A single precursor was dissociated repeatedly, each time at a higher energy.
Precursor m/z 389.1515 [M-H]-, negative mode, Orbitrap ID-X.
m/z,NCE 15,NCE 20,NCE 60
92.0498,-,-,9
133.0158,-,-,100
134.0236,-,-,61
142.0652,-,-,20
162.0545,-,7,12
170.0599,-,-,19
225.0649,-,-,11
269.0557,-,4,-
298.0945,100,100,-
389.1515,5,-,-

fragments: 298.0945 C16H14N2O4-, 225.0649 C13H9N2O2-, 162.0545 C9H8NO2-, 134.0236 C7H4NO2-
formula: C23H22N2O4
smiles: CCOc1cc(C=NNc2ccccc2C(=O)O)ccc1OCc1ccccc1
